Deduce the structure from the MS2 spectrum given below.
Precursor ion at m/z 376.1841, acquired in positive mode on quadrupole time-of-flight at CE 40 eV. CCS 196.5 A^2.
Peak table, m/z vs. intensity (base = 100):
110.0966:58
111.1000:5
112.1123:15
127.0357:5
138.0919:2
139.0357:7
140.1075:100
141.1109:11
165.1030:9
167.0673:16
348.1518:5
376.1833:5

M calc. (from [M+H]+): 376.1841 - 1.0073 = 375.1768 Da
Within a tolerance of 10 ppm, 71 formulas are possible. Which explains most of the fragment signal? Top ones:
C15H21N9O3 +0.2 ppm, 93%
C20H23F2N3O2 +2.6 ppm, 93%
C14H25N5O7 +3.8 ppm, 93%
Both C20H23F2N3O2 and C15H21N9O3 annotate the same product ions, yet the formula is C20H23F2N3O2 (+2.6 ppm, RDBE 10).
Fragment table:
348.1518 C18H20F2N3O2+, loss of ethylene (C2H4)
167.0673 C10H9F2+, loss of C10H15N3O2
140.1075 C8H14NO+, loss of C12H10F2N2O
139.0357 C8H5F2+, loss of C12H19N3O2
127.0357 C7H5F2+, loss of C13H19N3O2
112.1123 C7H14N+, loss of C13H10F2N2O2
110.0966 C7H12N+, loss of C13H12F2N2O2
Conclusion: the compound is C1CCC1(c1nc(C2CN3CCCCC3CO2)no1)c1ccc(F)cc1F, formula C20H23F2N3O2.
